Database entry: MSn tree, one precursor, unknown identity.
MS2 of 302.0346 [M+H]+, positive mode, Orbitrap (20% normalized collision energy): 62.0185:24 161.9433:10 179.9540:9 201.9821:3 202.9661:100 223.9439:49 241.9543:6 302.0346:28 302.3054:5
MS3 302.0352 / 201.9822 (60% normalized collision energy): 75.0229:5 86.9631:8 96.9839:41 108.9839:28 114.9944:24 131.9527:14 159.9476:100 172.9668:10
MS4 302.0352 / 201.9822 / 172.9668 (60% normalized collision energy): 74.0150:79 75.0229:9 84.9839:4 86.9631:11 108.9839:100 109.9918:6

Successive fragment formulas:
C13H14Cl2NO3+, minus C5H8O2 gives C8H6Cl2NO+
FORMULA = C13H13Cl2NO3
SMILES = COc1cc(Cl)c(Cl)cc1C(=O)N1C2COCC1C2
